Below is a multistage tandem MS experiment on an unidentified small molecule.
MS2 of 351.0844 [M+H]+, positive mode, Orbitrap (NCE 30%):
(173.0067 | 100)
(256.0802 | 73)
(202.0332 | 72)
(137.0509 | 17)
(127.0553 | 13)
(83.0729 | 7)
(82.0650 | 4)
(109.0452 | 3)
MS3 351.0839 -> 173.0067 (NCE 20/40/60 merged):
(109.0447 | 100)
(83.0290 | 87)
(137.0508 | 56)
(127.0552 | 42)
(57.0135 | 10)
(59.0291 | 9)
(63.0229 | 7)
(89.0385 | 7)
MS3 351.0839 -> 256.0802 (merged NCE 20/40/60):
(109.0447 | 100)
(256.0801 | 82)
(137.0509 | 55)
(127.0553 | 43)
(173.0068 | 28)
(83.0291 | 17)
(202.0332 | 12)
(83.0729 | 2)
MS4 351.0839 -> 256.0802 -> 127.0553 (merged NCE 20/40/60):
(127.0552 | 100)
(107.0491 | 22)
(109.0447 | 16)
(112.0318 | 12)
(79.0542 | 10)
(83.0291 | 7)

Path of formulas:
C13H20FN2O4S2+ -(C6H14N2O2S)-> C7H6FO2S+
C13H20FN2O4S2+ -(CH5NO2S)-> C12H15FNO2S+
FORMULA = C13H19FN2O4S2
SMILES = Cc1ccc(S(=O)(=O)N2CCCC(NS(C)(=O)=O)C2)cc1F
